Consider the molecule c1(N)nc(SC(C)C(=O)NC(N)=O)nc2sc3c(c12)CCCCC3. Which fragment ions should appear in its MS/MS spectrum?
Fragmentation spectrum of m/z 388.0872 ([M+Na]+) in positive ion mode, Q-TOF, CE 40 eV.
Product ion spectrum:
182.095	20
187.124	26
219.095	212
278.078	999	C13H16N3S2+
306.074	947	C14H16N3OS2+
328.050	35
329.053	49	C15H13N4OS2+
CCS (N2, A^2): 199.1
